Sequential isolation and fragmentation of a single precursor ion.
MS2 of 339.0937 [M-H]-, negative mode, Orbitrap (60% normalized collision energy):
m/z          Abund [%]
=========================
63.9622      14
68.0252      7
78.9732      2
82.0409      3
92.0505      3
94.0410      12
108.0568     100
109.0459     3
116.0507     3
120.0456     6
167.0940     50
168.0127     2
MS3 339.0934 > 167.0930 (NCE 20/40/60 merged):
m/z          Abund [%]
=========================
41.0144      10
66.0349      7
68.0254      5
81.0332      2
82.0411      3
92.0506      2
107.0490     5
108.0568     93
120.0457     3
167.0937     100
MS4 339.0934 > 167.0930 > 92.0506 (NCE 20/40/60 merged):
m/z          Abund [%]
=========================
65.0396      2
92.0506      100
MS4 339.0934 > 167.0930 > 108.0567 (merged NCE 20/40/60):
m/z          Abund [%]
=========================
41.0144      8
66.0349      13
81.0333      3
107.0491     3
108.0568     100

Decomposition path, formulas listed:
C14H16FN4O3S- -(C7H5FO2S)-> C7H11N4O- -(C2H5NO)-> C5H6N3-
Molecular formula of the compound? C14H17FN4O3S. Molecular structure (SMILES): C1(CNS(=O)(=O)Cc2ccccc2F)CCC(c2ncn[nH]2)O1.
